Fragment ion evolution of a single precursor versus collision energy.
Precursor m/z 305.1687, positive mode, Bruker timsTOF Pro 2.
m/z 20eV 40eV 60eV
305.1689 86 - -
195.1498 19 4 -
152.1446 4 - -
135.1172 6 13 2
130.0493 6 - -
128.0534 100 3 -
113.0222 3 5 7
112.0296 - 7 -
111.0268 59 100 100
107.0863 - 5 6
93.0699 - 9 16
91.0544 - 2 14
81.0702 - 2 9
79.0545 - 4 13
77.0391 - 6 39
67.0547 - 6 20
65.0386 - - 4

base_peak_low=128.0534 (C6H10NS+); base_peak_high=111.0268 (C6H7S+)
{"adduct": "[M+H]+", "formula": "C17H24N2OS", "smiles": "O=C(NCCc1cccs1)NC1CC2CC1C1CCCC21"}
